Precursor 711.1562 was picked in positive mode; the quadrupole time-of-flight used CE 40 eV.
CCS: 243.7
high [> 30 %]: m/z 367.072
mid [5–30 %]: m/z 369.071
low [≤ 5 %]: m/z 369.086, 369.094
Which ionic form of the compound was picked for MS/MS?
[2M+Na]+
Neutral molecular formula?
C17H16N2O4S
Can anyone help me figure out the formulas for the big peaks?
367.072 C17H16N2NaO4S+
